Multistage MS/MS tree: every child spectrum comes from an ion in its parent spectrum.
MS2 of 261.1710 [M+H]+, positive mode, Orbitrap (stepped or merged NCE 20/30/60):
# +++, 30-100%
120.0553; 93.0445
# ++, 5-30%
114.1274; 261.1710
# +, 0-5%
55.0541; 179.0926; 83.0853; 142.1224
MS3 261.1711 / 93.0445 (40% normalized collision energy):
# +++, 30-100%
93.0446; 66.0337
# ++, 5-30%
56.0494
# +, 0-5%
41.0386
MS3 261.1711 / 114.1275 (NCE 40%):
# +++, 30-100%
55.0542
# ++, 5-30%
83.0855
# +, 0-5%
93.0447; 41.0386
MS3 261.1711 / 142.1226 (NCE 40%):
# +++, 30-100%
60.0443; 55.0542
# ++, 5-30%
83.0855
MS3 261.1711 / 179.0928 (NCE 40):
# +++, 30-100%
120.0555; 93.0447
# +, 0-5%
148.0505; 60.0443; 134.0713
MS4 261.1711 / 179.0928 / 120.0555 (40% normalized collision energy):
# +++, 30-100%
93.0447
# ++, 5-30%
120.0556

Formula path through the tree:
C14H21N4O+, minus C9H16N2O gives C5H5N2+
C14H21N4O+, minus C7H5N3O gives C7H16N+
C14H21N4O+, minus C6H5N3 gives C8H16NO+
C14H21N4O+, minus C6H10 gives C8H11N4O+, minus C2H5NO gives C6H6N3+
{"formula": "C14H20N4O", "smiles": "CN(C(=O)C1NCc2ncncc21)C1CCCCC1"}
